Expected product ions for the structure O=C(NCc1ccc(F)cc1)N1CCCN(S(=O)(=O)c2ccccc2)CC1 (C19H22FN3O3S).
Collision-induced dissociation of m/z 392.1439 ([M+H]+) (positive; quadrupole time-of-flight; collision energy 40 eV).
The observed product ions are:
(241.101, 100%) / (109.046, 38%) / (99.093, 26%) / (141.001, 19%) / (77.039, 12%) / (213.070, 10%) / (243.101, 7%) / (198.059, 6%) / (239.050, 5%) / (126.079, 5%) / (184.043, 4%) / (170.028, 4%) / (68.050, 4%) / (70.066, 3%) / (267.080, 3%) / (85.076, 3%) / (69.058, 2%)
Collision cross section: 186.2
